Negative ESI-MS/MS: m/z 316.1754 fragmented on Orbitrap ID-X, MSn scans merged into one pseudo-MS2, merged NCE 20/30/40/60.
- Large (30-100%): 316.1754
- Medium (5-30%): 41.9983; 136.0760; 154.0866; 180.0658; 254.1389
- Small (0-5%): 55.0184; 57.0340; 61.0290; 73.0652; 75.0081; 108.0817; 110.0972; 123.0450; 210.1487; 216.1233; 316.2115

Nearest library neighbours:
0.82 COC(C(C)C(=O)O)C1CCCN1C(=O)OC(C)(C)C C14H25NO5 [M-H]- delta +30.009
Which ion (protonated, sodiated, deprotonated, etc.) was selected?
[M-H]-
Anyone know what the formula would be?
C15H27NO6
Can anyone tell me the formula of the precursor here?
C15H26NO6-
Peak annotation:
254.1389 C13H20NO4-; 216.1233 C10H18NO4-; 180.0658 C9H10NO3-; 154.0866 C8H12NO2-; 136.0760 C8H10NO-; 123.0450 C7H7O2-; 108.0817 C7H10N-; 41.9983 CNO-
Functional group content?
carboxylic acid, methoxy, carbamate, pyrrolidine
What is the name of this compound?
Monomethyl auristatin E intermediate-2
Give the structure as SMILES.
COCOC(C(C)C(=O)O)C1CCCN1C(=O)OC(C)(C)C
